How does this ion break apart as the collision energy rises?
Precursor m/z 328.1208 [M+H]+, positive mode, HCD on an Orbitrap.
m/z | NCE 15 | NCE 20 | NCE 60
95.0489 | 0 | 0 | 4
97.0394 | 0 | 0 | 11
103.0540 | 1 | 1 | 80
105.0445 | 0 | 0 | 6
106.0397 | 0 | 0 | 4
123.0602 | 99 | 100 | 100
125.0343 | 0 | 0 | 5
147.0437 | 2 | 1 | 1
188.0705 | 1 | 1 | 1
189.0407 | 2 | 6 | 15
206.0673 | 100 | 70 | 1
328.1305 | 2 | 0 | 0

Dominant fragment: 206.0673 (C8H8N5O2+) at low energy, 123.0602 (C8H8F+) at high energy.
Exercise: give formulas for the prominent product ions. 206.0673 C8H8N5O2+; 189.0407 C8H5N4O2+; 123.0602 C8H8F+; 103.0540 C8H7+. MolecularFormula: C16H14FN5O2. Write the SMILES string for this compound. CC(NC(=O)Cc1nnc(-c2cnccn2)o1)c1ccc(F)cc1. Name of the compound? N-[1-(4-FLUOROPHENYL)ETHYL]-2-[5-(PYRAZIN-2-YL)-1,3,4-OXADIAZOL-2-YL]ACETAMIDE.
